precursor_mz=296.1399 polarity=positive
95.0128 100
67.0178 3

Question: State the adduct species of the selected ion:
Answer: [M+H]+
Question: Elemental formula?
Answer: C17H17N3O2
Question: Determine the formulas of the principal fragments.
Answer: 95.0128 C5H3O2+
Question: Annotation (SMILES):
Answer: O=C(c1ccoc1)N1CCC(c2nc3ccccc3[nH]2)CC1
Question: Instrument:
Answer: Bruker timsTOF Pro 2
Question: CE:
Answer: 60 eV
Question: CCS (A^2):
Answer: 165.6
